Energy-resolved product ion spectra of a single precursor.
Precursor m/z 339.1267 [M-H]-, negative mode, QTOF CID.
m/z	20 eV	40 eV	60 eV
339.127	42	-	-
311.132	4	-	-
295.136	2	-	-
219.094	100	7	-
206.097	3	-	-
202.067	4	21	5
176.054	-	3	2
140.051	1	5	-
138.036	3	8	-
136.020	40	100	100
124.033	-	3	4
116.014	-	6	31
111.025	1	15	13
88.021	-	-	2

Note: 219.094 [C12H12FN2O-] is the top peak at low CE, replaced by 136.020 [C7H3FNO-] once the energy is high.
Q: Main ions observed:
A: 219.094 C12H12FN2O-, 136.020 C7H3FNO-, 116.014 C7H2NO-
Q: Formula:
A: C18H17FN4O2
Q: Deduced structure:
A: O=C(Cc1cncnc1)N1CCC(c2noc3cc(F)ccc23)CC1
